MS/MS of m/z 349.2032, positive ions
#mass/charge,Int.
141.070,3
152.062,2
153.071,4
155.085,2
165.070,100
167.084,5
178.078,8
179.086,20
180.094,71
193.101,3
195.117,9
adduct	[M+H]+
formula	C21H24N4O
precursor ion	C21H25N4O+
fragments	195.117 C15H15+; 180.094 C14H12+; 179.086 C14H11+
smiles	Cc1ccc(C(NC(=O)CCCn2cncn2)c2ccccc2)cc1C
instrument	Bruker timsTOF Pro 2
collision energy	60 eV
ccs	185.4
